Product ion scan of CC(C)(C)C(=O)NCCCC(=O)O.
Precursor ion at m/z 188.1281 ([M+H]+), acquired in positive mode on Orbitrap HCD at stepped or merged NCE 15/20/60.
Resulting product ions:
strong (>30%): 57.070 86.060
medium (5-30%): 188.129 41.039 170.118
weak (<5%): 69.033 45.033 43.018 87.044
